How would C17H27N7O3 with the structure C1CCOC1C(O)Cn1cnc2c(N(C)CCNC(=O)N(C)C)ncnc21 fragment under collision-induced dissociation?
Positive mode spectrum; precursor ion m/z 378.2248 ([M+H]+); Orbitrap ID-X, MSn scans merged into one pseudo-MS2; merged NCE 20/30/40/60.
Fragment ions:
[
55.0178,2;
57.0335,2;
67.0542,4;
69.0698,3;
71.0491,11;
72.0443,8;
79.0542,3;
97.0647,7;
115.0865,8;
134.0587,4;
135.0665,10;
150.0774,4;
163.0853,2;
176.0931,49;
219.0990,38;
290.1614,4;
333.1669,100;
378.2250,6
]
